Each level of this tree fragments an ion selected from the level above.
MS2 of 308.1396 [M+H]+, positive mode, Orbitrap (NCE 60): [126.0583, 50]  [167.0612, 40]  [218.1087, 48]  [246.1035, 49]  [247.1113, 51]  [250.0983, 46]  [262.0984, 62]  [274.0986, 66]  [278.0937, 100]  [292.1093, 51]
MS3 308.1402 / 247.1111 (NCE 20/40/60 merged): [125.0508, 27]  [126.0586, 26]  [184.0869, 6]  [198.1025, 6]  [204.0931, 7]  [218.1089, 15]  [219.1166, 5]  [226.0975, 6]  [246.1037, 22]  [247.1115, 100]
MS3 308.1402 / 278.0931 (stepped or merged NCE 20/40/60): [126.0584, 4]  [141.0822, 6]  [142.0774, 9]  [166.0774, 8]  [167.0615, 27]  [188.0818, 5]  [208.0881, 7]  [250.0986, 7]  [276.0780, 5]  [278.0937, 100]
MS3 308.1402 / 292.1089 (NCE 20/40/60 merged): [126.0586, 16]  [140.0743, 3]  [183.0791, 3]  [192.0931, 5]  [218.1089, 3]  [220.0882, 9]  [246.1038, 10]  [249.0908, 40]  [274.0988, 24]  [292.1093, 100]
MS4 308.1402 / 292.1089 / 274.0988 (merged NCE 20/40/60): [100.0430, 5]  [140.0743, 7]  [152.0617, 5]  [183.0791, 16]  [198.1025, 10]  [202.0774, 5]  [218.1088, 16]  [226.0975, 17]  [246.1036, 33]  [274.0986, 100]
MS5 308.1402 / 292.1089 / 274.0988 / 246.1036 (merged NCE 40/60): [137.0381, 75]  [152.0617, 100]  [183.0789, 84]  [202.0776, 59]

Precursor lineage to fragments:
C15H19FN3O3+, minus C2H5O2 gives C13H14FN3O+
C15H19FN3O3+, minus C2H6 gives C13H13FN3O3+
C15H19FN3O3+, minus CH4 gives C14H15FN3O3+, minus H2O gives C14H13FN3O2+, minus CO gives C13H13FN3O+
Question: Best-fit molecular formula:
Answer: C15H18FN3O3
Question: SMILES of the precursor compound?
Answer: CCc1ncnc(Nc2cc(OC)c(OC)c(OC)c2)c1F
